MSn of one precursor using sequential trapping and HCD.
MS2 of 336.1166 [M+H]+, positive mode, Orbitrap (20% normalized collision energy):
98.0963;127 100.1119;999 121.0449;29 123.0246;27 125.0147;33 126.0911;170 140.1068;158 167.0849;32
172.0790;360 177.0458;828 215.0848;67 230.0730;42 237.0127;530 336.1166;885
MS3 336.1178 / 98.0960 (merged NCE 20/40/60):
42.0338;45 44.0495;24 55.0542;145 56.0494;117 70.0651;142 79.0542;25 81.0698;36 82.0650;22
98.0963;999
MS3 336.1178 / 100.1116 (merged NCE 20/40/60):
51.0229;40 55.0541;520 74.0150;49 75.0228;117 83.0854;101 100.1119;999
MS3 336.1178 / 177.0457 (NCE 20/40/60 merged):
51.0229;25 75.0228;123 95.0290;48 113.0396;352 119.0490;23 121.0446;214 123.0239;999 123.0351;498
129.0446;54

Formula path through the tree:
C16H19FN3O2S+, minus C10H7FN2O2S gives C6H12N+
C16H19FN3O2S+, minus C10H5FN2O2S gives C6H14N+
Q: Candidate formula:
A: C16H18FN3O2S
Q: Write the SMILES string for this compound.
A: CC1CCCCN1C(=O)CSc1nnc(-c2ccc(F)cc2)o1
Q: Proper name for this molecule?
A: 2-{[5-(4-fluorophenyl)-1,3,4-oxadiazol-2-yl]sulfanyl}-1-(2-methylpiperidin-1-yl)ethan-1-one
